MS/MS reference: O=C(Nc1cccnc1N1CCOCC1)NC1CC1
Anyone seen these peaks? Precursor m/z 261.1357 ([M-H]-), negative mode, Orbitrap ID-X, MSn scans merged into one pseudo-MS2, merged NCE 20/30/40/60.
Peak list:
41.0144	3% CHN2-
50.0035	3% C3N-
91.0302	4% C5H3N2-
109.0408	25%
116.0255	5% C6H2N3-
118.0412	84% C6H4N3-
122.0724	5% C6H8N3-
131.0489	18% C7H5N3-
132.0568	100% C7H6N3-
146.0724	14% C8H8N3-
150.1038	3% C8H12N3-
176.0829	3% C9H10N3O-
178.0982	34% C9H12N3O-
261.1353	4% C13H17N4O2-
